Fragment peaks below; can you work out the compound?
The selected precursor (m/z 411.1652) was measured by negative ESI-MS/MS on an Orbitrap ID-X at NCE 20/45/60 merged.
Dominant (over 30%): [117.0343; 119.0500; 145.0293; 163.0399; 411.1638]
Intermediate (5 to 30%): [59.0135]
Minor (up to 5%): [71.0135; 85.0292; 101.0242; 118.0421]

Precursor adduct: [M-H]-
Label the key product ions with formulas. 163.0399 C9H7O3-; 145.0293 C9H5O2-; 119.0500 C8H7O-; 117.0343 C8H5O-; 59.0135 C2H3O2-
Can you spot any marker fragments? 163.0399 = coumarate; 59.0135 = acetate or sugar cross-ring ion
Top-ranked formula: C20H28O9
Rings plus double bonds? 7
What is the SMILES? CC(CC(C)OC1OC(CO)C(O)C(O)C1O)OC(=O)C=Cc1ccc(O)cc1
